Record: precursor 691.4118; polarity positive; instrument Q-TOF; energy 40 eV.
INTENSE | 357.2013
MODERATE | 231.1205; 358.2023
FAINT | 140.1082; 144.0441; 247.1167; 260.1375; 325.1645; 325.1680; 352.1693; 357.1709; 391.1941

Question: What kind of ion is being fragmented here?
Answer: [2M+Na]+
Question: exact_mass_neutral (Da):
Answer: 334.2117
Question: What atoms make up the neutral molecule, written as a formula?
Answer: C16H26N6O2
Question: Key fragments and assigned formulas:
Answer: 357.2013 C16H26N6NaO2+
Question: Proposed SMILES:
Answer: Cn1cnnc1CC1(O)CCCN(Cc2nc(C(C)(C)C)no2)C1
